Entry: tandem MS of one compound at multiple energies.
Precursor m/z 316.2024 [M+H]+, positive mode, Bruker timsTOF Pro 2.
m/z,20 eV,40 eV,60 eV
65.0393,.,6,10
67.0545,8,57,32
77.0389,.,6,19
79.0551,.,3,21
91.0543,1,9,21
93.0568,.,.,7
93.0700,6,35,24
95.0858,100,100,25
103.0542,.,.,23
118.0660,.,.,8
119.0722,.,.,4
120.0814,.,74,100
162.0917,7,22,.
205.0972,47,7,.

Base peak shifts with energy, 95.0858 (C7H11+) first, then 120.0814 (C8H10N+) at the top of the ramp.
Molecular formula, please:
C18H25N3O2
Compound:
N-[4-(2-{[(dicyclopropylmethyl)carbamoyl]amino}ethyl)phenyl]acetamide
Annotation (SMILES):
CC(=O)Nc1ccc(CCNC(=O)NC(C2CC2)C2CC2)cc1
